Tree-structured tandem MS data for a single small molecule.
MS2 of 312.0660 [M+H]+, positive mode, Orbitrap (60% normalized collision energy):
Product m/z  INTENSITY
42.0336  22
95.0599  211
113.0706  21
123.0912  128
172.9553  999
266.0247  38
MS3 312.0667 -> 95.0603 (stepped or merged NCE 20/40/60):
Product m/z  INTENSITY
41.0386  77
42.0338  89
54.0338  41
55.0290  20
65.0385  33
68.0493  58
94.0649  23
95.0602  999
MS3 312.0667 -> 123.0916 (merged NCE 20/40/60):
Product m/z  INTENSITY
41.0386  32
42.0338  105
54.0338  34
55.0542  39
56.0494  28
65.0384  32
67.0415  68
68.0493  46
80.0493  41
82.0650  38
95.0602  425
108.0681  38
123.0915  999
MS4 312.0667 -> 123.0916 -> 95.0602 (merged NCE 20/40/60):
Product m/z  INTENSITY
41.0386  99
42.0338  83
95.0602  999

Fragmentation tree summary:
C14H16Cl2N3O+ -(C9H9Cl2NO)-> C5H7N2+
C14H16Cl2N3O+ -(C7H5Cl2NO)-> C7H11N2+ -(C2H4)-> C5H7N2+
formula: C14H15Cl2N3O
smiles: Cc1c(NC(=O)c2c(Cl)cccc2Cl)c(C)nn1CC
